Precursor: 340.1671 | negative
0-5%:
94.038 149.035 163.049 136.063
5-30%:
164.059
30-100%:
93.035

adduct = [M-H]-
candidate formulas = C19H23N3O3 (+1.3 ppm), C13H29Cl2N5O (-1.6 ppm), C13H28ClN3O5 (+7.7 ppm); 42 CHNOPSFCl formulas within 10 ppm
formula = C19H23N3O3
precursor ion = C19H22N3O3-
smiles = Cc1noc(C2CC2)c1NC(=O)N1CCC(Oc2ccccc2)CC1
instrument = Bruker timsTOF Pro 2
collision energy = 40 eV
ccs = 192.1
